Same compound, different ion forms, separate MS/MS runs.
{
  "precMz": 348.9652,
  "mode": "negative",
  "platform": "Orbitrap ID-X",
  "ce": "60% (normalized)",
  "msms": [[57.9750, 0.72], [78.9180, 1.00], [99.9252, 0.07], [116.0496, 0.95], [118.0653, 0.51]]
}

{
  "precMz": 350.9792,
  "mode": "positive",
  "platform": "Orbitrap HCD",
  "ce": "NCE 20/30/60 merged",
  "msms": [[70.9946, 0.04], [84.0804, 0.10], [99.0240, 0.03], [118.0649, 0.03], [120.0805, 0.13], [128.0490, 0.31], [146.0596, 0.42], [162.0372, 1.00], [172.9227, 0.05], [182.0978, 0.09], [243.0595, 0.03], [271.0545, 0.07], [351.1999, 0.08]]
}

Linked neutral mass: 349.9725 from 348.9652 as [M-H]-; 349.9719 from 350.9792 as [M+H]+
1. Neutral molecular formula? C14H11BrN2O2S
2. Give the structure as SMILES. O=C(NC(=S)N1CCc2ccccc21)c1ccc(Br)o1
